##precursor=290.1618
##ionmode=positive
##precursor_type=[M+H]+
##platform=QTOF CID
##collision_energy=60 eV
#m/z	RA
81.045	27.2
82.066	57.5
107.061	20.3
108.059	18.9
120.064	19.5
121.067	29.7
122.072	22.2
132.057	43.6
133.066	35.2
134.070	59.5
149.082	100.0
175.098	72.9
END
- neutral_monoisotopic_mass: 289.1539
- What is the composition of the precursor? C14H20N5O2+
- For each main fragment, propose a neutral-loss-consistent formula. 175.098 C9H11N4+; 149.082 C7H9N4+; 134.070 C7H8N3+
- State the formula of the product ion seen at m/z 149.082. C7H9N4+
- What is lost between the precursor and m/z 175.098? C5H9NO2
- Which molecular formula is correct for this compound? C14H19N5O2
- What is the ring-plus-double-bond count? 8
- Which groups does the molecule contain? amide; methoxy; pyrrolidine; imidazole
- Please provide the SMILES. COCC(=O)N1CCC(Nc2ccc3nc(C)cn3n2)C1
